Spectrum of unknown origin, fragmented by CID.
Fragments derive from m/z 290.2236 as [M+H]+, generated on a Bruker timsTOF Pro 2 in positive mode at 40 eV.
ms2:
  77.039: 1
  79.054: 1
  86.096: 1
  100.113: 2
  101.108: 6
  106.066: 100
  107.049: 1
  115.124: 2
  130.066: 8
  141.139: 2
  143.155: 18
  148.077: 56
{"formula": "C17H27N3O", "smiles": "O=C(C)Nc1ccccc1CN1CCCN(C(C)C)CC1"}
